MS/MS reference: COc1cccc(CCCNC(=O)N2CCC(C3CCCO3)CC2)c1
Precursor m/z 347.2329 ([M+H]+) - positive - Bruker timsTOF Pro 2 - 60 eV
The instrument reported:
(67.055,41) (70.066,21) (71.049,58) (77.039,29)
(79.054,35) (81.070,29) (82.065,40) (84.081,27)
(91.055,62) (93.070,25) (96.081,43) (109.102,26)
(110.097,44) (121.066,81) (138.129,32) (156.139,100)
